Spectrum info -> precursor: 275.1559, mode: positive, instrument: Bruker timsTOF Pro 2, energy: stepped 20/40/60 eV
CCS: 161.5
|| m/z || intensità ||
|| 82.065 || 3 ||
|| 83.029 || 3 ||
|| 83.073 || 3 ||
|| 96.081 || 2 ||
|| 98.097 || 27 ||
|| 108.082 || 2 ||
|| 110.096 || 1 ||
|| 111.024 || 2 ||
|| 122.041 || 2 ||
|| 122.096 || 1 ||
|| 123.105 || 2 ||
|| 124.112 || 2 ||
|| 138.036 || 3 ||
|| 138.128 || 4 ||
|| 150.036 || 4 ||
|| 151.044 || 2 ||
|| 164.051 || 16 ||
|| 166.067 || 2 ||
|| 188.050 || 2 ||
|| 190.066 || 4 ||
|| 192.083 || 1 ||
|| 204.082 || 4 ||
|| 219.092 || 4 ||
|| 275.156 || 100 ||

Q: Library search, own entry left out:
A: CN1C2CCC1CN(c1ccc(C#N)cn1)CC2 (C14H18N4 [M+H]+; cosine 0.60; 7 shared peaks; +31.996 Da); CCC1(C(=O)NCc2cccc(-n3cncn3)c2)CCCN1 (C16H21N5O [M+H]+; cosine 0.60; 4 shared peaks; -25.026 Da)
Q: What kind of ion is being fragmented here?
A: [M+H-NH3]+
Q: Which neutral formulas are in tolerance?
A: C16H22FN3O (+1.7 ppm), C14H27FNO2P (-4.0 ppm), C9H19F2N9 (+7.0 ppm), C13H26FN3OS (-9.9 ppm); 11 CHNOPSFCl formulas within 10 ppm
Q: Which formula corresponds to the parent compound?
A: C16H22FN3O
Q: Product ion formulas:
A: 190.066 C11H9FNO+, 164.051 C9H7FNO+, 150.036 C8H5FNO+, 138.128 C9H16N+, 98.097 C6H12N+
Q: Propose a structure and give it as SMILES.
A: CC(C)(N)CN1CCCC(c2nc3ccc(F)cc3o2)C1
